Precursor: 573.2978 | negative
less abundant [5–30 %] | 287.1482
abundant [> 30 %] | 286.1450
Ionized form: [2M-H]-
Monoisotopic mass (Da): 287.1521
What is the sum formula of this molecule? C17H21NO3
For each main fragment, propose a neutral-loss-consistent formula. 286.1450 C17H20NO3-
MS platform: Bruker timsTOF Pro 2
Energy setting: 20 eV
CCS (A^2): 245.0
